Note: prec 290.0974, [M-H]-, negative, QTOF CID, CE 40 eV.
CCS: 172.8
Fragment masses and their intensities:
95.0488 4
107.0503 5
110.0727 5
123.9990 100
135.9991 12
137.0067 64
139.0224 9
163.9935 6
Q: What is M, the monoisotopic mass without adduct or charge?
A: 291.1041
Q: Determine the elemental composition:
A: C14H17N3O2S
Q: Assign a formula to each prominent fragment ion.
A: 139.0224 C7H7OS-, 137.0067 C7H5OS-, 110.0727 C5H8N3-, 107.0503 C7H7O-, 95.0488 C6H7O-
Q: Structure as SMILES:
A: c1cc(SCC(=O)Nc2cc(C)nn2C)ccc1OC
